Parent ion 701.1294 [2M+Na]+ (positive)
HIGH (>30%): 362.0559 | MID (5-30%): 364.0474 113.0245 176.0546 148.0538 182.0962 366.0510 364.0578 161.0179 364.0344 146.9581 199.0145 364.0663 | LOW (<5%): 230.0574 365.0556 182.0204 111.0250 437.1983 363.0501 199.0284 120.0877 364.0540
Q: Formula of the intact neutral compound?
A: C16H18ClNO3S
Q: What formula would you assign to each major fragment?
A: 182.0204 C9H5NNaO2+
Q: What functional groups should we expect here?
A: amide, methoxy, benzene ring, thiophene, aryl chloride
Q: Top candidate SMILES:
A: COc1cc(C(=O)N(C)Cc2sccc2C)cc(Cl)c1OC
Q: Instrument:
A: Bruker timsTOF Pro 2
Q: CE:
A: 60 eV
Q: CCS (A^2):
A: 255.3
